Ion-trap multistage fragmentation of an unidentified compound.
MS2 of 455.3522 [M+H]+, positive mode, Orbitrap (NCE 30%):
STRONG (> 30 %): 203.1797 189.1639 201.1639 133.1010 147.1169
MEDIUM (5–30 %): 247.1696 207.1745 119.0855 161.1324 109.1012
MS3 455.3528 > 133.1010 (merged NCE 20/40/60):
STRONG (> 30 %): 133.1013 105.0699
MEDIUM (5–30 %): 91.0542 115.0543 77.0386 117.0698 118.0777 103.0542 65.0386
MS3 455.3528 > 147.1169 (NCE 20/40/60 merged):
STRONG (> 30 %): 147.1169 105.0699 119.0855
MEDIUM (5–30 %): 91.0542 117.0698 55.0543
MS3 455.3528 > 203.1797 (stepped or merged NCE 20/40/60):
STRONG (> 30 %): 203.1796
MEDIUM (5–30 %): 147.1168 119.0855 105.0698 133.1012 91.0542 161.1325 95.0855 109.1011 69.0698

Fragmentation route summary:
C30H47O3+ -(C20H34O3)-> C10H13+
C30H47O3+ -(C19H32O3)-> C11H15+
C30H47O3+ -(C15H24O3)-> C15H23+
- What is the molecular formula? C30H46O3
- Which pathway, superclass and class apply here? Terpenoids / Triterpenoids
- What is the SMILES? CC1CCC23CCC4(C)C5(C)CCC6C(C)(C)C(O)CCC6(C)C5C=CC4(OC2=O)C3C1C
- Identify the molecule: 3-Hydroxy-11-ursen-28,13-olide
